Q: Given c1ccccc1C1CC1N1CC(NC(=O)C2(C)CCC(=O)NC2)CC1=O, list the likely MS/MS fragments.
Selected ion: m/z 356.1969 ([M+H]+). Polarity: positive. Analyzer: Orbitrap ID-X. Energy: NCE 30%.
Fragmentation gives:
strong (>30%): 117.0695 [C9H9+] 200.1069 [C13H14NO+]
medium (5-30%): 84.0440 [C4H6NO+] 91.0539 [C7H7+] 96.0441 [C5H6NO+] 112.0753 [C6H10NO+] 157.0969 [C7H13N2O2+] 169.0969 [C8H13N2O2+] 172.1120 [C12H14N+] 257.1285 [C15H17N2O2+]
weak (<5%): 194.0812 [C10H12NO3+] 223.1078 [C11H15N2O3+] 252.1343 [C12H18N3O3+] 327.1700 [C19H23N2O3+] 356.1974 [C20H26N3O3+]
